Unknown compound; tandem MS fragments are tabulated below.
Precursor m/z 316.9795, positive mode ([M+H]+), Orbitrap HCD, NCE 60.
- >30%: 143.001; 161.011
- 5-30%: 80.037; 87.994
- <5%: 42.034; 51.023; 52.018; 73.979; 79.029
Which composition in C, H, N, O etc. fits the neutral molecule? C10H10BrClN4O. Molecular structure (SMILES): C(=O)(c1nn(C)cc1Cl)n1nc(C)c(Br)c1C.
